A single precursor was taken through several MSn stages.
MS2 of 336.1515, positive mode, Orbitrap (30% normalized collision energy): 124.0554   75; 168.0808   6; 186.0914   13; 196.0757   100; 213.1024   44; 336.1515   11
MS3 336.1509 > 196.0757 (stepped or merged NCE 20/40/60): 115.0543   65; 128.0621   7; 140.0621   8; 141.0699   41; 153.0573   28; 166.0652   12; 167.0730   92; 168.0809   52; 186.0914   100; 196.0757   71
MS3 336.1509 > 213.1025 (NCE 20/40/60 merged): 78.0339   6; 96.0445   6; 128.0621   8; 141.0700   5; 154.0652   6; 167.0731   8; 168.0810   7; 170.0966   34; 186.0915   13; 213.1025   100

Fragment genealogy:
C20H19FN3O+ -(C7H9FN2)-> C13H10NO+
C20H19FN3O+ -(C7H6FN)-> C13H13N2O+
{"adduct": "[M+H]+", "formula": "C20H18FN3O", "smiles": "Cc1cccc(-c2cncc(C(=O)NC(C)c3ncccc3F)c2)c1"}
